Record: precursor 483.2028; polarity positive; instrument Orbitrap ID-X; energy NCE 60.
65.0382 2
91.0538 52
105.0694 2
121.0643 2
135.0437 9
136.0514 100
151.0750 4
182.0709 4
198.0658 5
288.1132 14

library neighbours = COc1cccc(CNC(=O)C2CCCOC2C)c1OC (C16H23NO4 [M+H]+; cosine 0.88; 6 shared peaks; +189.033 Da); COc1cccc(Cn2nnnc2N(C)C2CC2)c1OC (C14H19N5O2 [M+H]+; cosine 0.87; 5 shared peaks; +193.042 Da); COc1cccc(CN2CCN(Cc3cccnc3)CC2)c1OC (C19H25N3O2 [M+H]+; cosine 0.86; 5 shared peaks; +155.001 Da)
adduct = [M+H]+
formula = C28H26N4O4
fragments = 288.1132 C18H14N3O+, 198.0658 C11H8N3O+, 151.0750 C9H11O2+, 135.0437 C8H7O2+, 91.0538 C7H7+
diagnostic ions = 91.0538 = benzyl/tropylium
smiles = COc1cccc(CNC(=O)Cn2c3ccccc3c3ncn(Cc4ccccc4)c(=O)c32)c1OC
